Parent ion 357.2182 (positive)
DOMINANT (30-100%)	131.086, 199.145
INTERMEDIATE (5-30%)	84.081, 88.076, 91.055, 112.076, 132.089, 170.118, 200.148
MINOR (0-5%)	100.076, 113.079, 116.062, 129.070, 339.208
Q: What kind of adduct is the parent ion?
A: [M+H]+
Q: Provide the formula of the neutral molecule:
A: C21H28N2O3
Q: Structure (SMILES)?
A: O=C(C1CCCN(C(=O)C2CCCc3ccccc32)C1)N1CCOCC1
Q: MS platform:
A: Bruker timsTOF Pro 2
Q: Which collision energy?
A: 40 eV
Q: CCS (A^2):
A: 186.3
